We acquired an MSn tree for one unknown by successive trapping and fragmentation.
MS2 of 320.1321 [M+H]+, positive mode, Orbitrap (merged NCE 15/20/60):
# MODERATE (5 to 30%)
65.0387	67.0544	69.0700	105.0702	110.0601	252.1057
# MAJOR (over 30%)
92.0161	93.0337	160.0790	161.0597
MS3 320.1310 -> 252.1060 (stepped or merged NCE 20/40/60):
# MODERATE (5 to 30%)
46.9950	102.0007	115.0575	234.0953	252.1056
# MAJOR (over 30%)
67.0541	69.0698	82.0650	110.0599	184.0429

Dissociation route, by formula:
C17H22NO3S+ -(C4H4O)-> C13H18NO2S+
Based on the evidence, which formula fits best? C17H21NO3S. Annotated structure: CC(O)c1ccc(C2(CNC(=O)c3ccco3)CCCC2)s1.
